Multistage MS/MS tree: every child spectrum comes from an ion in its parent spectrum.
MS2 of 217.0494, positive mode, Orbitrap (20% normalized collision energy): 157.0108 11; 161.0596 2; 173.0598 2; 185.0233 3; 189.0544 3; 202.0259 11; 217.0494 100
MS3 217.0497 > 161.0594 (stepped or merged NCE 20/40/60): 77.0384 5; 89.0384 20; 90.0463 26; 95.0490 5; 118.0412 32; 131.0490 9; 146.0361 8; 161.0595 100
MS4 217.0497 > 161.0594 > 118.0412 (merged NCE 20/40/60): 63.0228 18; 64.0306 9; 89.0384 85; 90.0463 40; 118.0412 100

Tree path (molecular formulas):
C12H9O4+ -(C2O2)-> C10H9O2+ -(C2H3O)-> C8H6O+
{"adduct": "[M+H]+", "formula": "C12H8O4", "class": "Coumarins and derivatives / Furanocoumarins", "name": "methoxsalen", "smiles": "COc1c2occc2cc2ccc(=O)oc12", "reported_from": "Ruta graveolens, Pastinaca sativa, Apium graveolens, Ammi majus and others"}
